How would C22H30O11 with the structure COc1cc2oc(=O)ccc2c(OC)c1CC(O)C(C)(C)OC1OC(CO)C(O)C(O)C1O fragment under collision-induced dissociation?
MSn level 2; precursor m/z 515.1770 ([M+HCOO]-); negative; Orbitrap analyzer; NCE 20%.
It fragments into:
71.014,6[C3H3O2-] 89.024,14[C3H5O3-] 119.035,7[C4H7O4-] 161.046,12[C6H9O5-]
179.056,18[C6H11O6-] 257.045,97 257.081,100 437.143,27
